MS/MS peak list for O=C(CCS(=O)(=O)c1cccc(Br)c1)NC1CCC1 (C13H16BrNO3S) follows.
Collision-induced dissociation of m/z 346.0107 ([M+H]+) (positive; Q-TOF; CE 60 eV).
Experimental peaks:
74.0161 / 5 (C6H2+)
80.0340 / 2
94.9950 / 13 (C5H3S+)
96.0032 / 100 (C5H4S+)
123.9980 / 19 (C6H4OS+)
126.0898 / 3 (C7H12NO+)
154.9490 / 73 (C6H4Br+)
174.9212 / 94 (C5H4BrS+)
202.9171 / 52 (C6H4BrOS+)
232.0975 / 2
265.0189 / 2
